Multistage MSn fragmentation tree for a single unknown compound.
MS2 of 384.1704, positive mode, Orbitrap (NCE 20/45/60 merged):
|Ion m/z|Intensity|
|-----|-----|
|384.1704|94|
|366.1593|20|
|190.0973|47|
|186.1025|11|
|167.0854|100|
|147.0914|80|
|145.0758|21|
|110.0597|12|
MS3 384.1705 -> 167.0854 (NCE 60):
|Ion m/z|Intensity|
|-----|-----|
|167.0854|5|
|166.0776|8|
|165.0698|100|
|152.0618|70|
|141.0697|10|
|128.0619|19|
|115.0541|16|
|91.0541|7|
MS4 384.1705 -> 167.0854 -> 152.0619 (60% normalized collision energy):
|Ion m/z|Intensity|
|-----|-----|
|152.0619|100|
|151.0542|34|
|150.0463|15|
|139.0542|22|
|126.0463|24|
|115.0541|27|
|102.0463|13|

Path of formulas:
C24H22N3O2+ -(C11H11N3O2)-> C13H11+ -(CH3)-> C12H8+
adduct: [M+H]+
formula: C24H21N3O2
smiles: Cc1nc2cccc(C)n2c(=O)c1NC(=O)Cc1ccc(-c2ccccc2)cc1
